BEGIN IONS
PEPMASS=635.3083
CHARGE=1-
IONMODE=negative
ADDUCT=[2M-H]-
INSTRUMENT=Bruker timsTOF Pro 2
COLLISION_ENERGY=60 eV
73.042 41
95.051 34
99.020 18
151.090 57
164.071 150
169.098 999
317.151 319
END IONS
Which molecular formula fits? C17H22N2O4. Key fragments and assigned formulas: 317.151 C17H21N2O4-, 169.098 C8H13N2O2-, 164.071 C9H10NO2-, 151.090 C8H11N2O-, 73.042 C2H5N2O-. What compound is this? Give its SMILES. O=C(O)CC(NC(=O)CN1CCCCCC1=O)c1ccccc1.
